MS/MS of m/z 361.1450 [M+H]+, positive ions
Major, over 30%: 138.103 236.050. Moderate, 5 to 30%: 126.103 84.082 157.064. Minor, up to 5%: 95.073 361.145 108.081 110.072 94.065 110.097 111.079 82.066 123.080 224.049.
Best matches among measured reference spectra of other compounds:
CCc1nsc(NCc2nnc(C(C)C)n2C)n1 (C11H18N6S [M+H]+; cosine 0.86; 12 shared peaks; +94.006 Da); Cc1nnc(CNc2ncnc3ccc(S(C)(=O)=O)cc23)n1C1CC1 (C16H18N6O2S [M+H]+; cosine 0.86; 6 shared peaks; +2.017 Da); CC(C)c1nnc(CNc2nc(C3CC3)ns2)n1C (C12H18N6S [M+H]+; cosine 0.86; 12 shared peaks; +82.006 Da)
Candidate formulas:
C16H20N6O2S (+2.4 ppm), C15H22ClFN4O3 (+3.5 ppm), C17H29O2PS2 (+8.5 ppm), C21H20N4S (-8.7 ppm); 90 CHNOPSFCl formulas within 10 ppm
What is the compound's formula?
C16H20N6O2S
Exercise: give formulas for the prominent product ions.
236.050 C10H10N3O2S+; 138.103 C7H12N3+; 126.103 C6H12N3+; 110.072 C5H8N3+
SMILES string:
CC(C)c1nnc(CNc2ncnc3ccc(S(C)(=O)=O)cc23)n1C
Which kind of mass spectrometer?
Bruker timsTOF Pro 2
CE:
40 eV
CCS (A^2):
192.2
